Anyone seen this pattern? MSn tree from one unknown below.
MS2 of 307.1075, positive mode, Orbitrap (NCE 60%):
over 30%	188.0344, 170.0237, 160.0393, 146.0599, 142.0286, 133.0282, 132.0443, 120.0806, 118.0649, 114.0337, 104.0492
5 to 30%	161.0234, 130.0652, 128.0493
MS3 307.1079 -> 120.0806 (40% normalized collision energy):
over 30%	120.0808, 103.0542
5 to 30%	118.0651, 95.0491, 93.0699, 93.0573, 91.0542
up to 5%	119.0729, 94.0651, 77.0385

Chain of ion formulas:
C18H15N2O3+ -(C10H5NO3)-> C8H10N+
1. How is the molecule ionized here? [M+H]+
2. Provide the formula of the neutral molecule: C18H14N2O3
3. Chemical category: Cinnamic acids and derivatives / Hydroxycinnamic acids and derivatives
4. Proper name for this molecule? Tyrphostin AG 528
5. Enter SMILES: N#CC(=Cc1ccc(O)c(O)c1)C(=O)N1CCc2ccccc21
